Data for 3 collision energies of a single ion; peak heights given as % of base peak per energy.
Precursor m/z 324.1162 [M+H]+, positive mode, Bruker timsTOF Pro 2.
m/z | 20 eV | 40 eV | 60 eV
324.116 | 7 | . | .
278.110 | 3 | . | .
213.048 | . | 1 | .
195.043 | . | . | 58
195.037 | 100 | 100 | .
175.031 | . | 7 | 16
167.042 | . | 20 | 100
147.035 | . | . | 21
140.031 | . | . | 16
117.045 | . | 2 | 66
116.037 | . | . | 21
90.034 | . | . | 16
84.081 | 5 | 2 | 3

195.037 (C9H5F2N2O+) is most intense at low collision energy but is overtaken by 167.042 (C8H5F2N2+) at high collision energy.
Question: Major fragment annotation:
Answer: 195.037 C9H5F2N2O+, 167.042 C8H5F2N2+, 147.035 C8H4FN2+, 117.045 C7H5N2+, 116.037 C7H4N2+, 90.034 C6H4N+
Question: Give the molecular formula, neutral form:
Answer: C15H15F2N3O3
Question: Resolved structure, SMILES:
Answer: O=C(O)C1CCCCN1C(=O)c1ccc2[nH]c(C(F)F)nc2c1
